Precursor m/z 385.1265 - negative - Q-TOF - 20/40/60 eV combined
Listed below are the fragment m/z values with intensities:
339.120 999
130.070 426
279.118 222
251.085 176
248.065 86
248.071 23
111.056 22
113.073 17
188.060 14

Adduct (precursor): [M+HCOO]-
Possible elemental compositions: C14H18F2N6S (+0.4 ppm), C16H24N2O2S2 (+1.1 ppm), C14H26FO4PS (+2.8 ppm), C14H29O3PS2 (-3.8 ppm); 65 CHNOPSFCl formulas within 10 ppm
Elemental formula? C16H24N2O2S2
Formula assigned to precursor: C17H25N2O4S2-
Main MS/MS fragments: 339.120 C16H23N2O2S2-, 279.118 C14H19N2O2S-, 130.070 C6H12NS-
Structure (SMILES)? CC1(C)CN(C(=O)NCCS(=O)Cc2ccccc2)CCS1
What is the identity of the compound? 2,2-dimethyl-N-(2-phenylmethanesulfinylethyl)thiomorpholine-4-carboxamide
